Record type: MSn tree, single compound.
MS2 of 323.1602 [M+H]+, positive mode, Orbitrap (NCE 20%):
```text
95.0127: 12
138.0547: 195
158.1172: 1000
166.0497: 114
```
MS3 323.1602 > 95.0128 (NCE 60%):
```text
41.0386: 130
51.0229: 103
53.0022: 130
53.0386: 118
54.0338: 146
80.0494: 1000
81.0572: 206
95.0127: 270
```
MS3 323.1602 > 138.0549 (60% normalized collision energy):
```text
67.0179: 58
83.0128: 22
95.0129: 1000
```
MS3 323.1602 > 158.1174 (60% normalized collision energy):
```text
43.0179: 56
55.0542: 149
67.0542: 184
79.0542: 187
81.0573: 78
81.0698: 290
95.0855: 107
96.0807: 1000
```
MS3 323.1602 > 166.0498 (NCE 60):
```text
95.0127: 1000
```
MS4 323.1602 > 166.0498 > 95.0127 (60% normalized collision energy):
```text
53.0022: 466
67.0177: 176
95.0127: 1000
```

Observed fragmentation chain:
C16H23N2O5+ -(C11H20N2O3)-> C5H3O2+
C16H23N2O5+ -(C9H15NO3)-> C7H8NO2+
C16H23N2O5+ -(C8H7NO3)-> C8H16NO2+
C16H23N2O5+ -(C8H15NO2)-> C8H8NO3+ -(C3H5NO)-> C5H3O2+
Molecular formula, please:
C16H22N2O5
Structure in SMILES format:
CC(NC(=O)c1ccco1)C(=O)N1CCCC(CCC(=O)O)C1
